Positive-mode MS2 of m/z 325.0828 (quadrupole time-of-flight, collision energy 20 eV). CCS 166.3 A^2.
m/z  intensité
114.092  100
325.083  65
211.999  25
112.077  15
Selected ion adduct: [M+H]+. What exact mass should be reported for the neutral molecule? 324.0755. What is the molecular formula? C12H15F3N2O3S. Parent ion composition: C12H16F3N2O3S+. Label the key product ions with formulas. 211.999 C6H5F3NO2S+; 114.092 C6H12NO+; 112.077 C6H10NO+. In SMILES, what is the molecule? CC1CN(S(=O)(=O)c2ccc(C(F)(F)F)nc2)C(C)CO1.
